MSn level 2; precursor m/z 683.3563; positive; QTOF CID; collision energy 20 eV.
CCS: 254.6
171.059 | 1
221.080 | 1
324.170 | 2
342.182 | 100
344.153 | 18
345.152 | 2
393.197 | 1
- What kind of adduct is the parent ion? [2M+H]+
- Identify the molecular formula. C19H23N3O3
- Formula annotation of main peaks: 342.182 C19H24N3O3+
- Which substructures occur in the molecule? amide, alcohol, benzene ring, morpholine, pyrazole
- Annotated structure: O=C(c1ccc(-n2cccn2)cc1)N1CCOCC1C1CCCC1O
- Title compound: 2-{4-[4-(1H-pyrazol-1-yl)benzoyl]morpholin-3-yl}cyclopentan-1-ol
